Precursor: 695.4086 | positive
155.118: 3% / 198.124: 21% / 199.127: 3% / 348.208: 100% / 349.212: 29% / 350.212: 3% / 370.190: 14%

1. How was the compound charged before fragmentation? [2M+H]+
2. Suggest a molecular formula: C19H26FN3O2
3. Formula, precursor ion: C38H53F2N6O4+
4. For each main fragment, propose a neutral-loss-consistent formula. 348.208 C19H27FN3O2+, 198.124 C9H16N3O2+, 155.118 C8H15N2O+
5. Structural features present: lactam; urea; benzene ring; aryl fluoride
6. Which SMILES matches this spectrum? CCC(NC(=O)NCC1CC(=O)N(C2CC2)C1)c1ccc(C)c(F)c1
7. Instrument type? Bruker timsTOF Pro 2
8. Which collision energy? 20 eV
9. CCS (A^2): 257.3
